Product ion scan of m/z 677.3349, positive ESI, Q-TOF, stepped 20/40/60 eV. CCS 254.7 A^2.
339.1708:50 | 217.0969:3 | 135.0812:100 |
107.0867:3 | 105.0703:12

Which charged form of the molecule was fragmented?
[2M+H]+
Which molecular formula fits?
C20H22N2O3
Molecular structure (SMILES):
COc1ccc(C)cc1CN(C)C(=O)CC1C(=O)Nc2ccccc21
Putative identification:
N-[(2-methoxy-5-methylphenyl)methyl]-N-methyl-2-(2-oxo-2,3-dihydro-1H-indol-3-yl)acetamide
